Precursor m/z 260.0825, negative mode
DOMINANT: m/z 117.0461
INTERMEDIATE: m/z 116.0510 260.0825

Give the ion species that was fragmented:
[M-H]-
Neutral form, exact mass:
261.0902
Determine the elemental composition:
C16H11N3O
Product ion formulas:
117.0461 C7H5N2-; 116.0510 C8H6N-
Predicted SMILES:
N#Cc1ccccc1NC(=O)c1c[nH]c2ccccc12
Name:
N-(2-cyanophenyl)-1H-indole-3-carboxamide
Instrument:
Bruker timsTOF Pro 2
CE:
20 eV
CCS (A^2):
158.8
